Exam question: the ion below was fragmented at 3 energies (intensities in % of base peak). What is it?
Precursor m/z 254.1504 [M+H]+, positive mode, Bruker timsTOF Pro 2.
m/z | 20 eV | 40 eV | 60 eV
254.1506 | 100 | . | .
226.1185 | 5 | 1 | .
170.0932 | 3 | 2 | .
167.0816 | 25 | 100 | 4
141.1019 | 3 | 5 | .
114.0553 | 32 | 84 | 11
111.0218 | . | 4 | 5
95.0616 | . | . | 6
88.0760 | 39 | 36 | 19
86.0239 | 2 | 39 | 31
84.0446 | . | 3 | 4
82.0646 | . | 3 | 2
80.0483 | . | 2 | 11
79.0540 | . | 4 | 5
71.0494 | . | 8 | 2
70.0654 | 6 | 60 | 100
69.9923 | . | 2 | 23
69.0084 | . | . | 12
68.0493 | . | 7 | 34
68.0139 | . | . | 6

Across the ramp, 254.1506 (C12H20N3O3+) is the base peak at the low end and 70.0654 (C4H8N+) at the high end.
{"fragments": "167.0816 C8H11N2O2+; 114.0553 C5H8NO2+; 88.0760 C4H10NO+; 86.0239 C3H4NO2+; 70.0654 C4H8N+; 69.0084 C2HN2O+; 68.0493 C4H6N+", "formula": "C12H19N3O3", "smiles": "CC(C)(C)c1cc(NC(=O)N2CCC(O)C2)no1"}
